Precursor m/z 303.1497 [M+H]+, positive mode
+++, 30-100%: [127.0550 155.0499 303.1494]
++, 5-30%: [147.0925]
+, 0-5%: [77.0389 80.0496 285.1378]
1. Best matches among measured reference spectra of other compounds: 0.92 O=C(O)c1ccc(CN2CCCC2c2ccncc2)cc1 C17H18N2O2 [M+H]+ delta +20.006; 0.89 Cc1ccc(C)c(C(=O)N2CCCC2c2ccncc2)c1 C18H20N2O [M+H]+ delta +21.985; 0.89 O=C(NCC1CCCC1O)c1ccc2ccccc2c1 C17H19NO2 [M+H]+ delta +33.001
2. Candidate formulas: C20H18N2O (+1.7 ppm), C13H15FN8 (+6.8 ppm), C7H20F2N8OS (-8.1 ppm), C9H18N8O4 (-8.9 ppm), C12H25ClF2N2S (+9.7 ppm); 33 CHNOPSFCl formulas within 10 ppm
3. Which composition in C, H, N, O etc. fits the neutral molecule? C20H18N2O
4. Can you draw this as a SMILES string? O=C(c1ccc2ccccc2c1)N1CCCC1c1cccnc1
5. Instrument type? Bruker timsTOF Pro 2
6. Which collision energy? 20/40/60 eV combined
7. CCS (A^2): 180.4
